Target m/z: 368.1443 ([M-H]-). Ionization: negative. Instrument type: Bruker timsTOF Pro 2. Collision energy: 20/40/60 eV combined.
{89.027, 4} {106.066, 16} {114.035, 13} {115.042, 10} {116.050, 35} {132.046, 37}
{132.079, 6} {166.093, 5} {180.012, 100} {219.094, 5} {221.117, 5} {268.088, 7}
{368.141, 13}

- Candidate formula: C20H23N3O2S
- Main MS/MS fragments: 180.012 C8H6NO2S-; 116.050 C8H6N-; 115.042 C8H5N-; 114.035 C8H4N-; 106.066 C7H8N-
- What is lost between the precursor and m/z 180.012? C12H16N2
- Structural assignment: Cc1cccc(NC2CCN(S(=O)(=O)c3ccc(C#N)c(C)c3)CC2)c1
